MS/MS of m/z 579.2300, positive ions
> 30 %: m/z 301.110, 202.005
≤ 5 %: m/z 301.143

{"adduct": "[2M+Na]+", "neutral_mass": "278.1201", "formula": "C13H18N4OS", "fragments": "301.110 C13H18N4NaOS+, 202.005 C7H5N3NaOS+", "rdbe": "7", "smiles": "O=C(NCc1cn2ccsc2n1)N1CCCCCC1", "instrument": "Bruker timsTOF Pro 2", "collision_energy": "60 eV", "ccs": "230.0"}
